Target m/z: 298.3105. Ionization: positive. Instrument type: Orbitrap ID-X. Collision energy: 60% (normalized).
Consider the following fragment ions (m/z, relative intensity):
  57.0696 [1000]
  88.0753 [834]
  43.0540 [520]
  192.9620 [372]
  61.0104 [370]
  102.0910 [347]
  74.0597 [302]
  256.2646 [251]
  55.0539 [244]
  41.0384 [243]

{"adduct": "[M+H]+", "fragments": "88.0753 C4H10NO+, 57.0696 C4H9+, 43.0540 C3H7+", "diagnostic_ions": "57.0696 = butyl cation", "formula": "C19H39NO", "rdbe": "1", "class": "Fatty Acyls", "smiles": "CCCCCCCCCCCCCCCC(=O)NC(C)C", "name": "Palmitoylisopropylamide"}
